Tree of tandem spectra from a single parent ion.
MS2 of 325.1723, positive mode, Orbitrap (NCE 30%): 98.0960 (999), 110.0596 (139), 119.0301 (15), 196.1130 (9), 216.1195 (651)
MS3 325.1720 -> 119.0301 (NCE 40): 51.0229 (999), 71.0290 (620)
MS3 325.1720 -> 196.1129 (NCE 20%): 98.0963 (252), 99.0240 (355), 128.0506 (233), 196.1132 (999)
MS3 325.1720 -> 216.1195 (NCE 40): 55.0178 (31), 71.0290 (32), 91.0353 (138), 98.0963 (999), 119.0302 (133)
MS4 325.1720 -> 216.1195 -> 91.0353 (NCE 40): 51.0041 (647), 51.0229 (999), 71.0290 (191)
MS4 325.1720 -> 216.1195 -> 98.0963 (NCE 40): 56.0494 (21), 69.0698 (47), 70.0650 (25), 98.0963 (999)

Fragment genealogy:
C17H23F2N2O2+ -(C12H18N2O)-> C5H5F2O+
C17H23F2N2O2+ -(C6H8FNO)-> C11H15FNO+
C17H23F2N2O2+ -(C6H7NO)-> C11H16F2NO+ -(C7H11NO)-> C4H5F2+
C17H23F2N2O2+ -(C6H7NO)-> C11H16F2NO+ -(C5H4F2O)-> C6H12N+
adduct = [M+H]+
formula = C17H22F2N2O2
smiles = Cc1cnccc1OCC1CCN(C(=O)C2CC(F)(F)C2)CC1
